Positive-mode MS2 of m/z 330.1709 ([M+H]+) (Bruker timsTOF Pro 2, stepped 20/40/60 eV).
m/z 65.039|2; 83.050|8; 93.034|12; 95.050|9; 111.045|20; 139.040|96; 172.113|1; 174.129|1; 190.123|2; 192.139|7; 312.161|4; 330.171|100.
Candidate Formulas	C19H23NO4 (+2.8 ppm), C10H28N5O3PS (-4.3 ppm), C12H28FN3O2S2 (+8.9 ppm); 36 CHNOPSFCl formulas within 10 ppm
Formula	C19H23NO4
Name	rac-5-{[(3R,4R)-3-(hydroxymethyl)-4-phenylpiperidin-1-yl]methyl}-3-methylfuran-2-carboxylic acid
Smiles	c1cccc(C2CCN(Cc3cc(C)c(C(=O)O)o3)CC2CO)c1
